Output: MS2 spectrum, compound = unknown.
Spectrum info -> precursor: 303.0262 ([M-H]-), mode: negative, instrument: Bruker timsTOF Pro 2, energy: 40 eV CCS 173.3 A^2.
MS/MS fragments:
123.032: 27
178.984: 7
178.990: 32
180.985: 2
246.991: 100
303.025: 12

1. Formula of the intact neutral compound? C11H8ClF3N4O
2. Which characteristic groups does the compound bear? amide, benzene ring, trifluoromethyl, aryl chloride
3. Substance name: 3-chloro-N-(4-methyl-4H-1,2,4-triazol-3-yl)-5-(trifluoromethyl)benzamide
4. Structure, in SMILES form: c1c(Cl)cc(C(F)(F)F)cc1C(=O)Nc1nncn1C
